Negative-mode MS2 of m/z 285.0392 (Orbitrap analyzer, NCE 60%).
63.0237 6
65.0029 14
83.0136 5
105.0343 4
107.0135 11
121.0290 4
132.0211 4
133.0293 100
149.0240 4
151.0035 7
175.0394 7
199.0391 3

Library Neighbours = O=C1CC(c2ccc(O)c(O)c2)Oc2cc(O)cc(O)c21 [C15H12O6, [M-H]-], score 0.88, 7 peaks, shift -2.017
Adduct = [M+HCOO]-
Formula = C14H8O4
Fragments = 149.0240 C8H5O3-, 133.0293 C8H5O2-, 132.0211 C8H4O2-, 121.0290 C7H5O2-, 63.0237 C5H3-
Smiles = O=C1c2cccc(O)c2C(=O)c2c(O)cccc21
Name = danthron
